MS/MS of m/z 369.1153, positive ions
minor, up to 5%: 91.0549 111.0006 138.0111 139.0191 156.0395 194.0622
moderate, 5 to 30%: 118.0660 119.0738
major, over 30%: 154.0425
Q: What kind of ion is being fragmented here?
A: [M+H]+
Q: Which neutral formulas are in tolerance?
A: C16H21ClN4O2S (+1.8 ppm), C19H17FN4OS (-7.3 ppm), C14H14F2N6O4 (+9.7 ppm); 130 CHNOPSFCl formulas within 10 ppm
Q: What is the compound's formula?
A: C16H21ClN4O2S
Q: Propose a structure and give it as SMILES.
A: O=S(=O)(c1cn(C)c(C)n1)N1CCN(c2cccc(Cl)c2)CC1C
Q: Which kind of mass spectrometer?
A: Bruker timsTOF Pro 2
Q: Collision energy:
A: 60 eV
Q: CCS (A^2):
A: 180.1
